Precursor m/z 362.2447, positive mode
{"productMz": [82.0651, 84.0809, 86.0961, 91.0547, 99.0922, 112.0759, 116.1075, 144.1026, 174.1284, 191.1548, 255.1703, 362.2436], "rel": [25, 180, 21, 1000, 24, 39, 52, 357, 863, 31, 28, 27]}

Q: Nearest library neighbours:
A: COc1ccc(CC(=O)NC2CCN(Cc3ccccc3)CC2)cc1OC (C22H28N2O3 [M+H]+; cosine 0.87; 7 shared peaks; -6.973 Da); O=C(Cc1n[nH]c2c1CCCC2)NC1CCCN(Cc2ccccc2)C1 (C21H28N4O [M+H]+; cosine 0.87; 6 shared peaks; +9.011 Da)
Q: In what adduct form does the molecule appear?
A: [M+H]+
Q: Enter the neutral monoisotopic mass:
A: 361.2365
Q: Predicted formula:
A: C20H31N3O3
Q: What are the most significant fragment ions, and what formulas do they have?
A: 174.1284 C12H16N+; 144.1026 C7H14NO2+; 116.1075 C6H14NO+; 91.0547 C7H7+; 84.0809 C5H10N+
Q: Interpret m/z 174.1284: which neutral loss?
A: C8H16N2O3
Q: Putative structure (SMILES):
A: COCC(=O)NC(C(=O)NC1CCCN(Cc2ccccc2)C1)C(C)C
Q: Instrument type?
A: Bruker timsTOF Pro 2
Q: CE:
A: 40 eV
Q: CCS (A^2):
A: 196.6
